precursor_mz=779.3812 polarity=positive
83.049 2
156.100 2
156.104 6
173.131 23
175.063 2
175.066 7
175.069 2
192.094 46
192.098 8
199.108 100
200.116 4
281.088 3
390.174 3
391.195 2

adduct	[2M+H]+
formula	C19H24FN5O3
fragments	199.108 C9H15N2O3+; 192.094 C10H11FN3+; 175.066 C10H8FN2+
smiles	CN(C)C(=O)C1CCC(CNC(=O)NCc2ccc(-n3ccnc3)c(F)c2)O1
instrument	Bruker timsTOF Pro 2
collision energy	60 eV
ccs	265.8
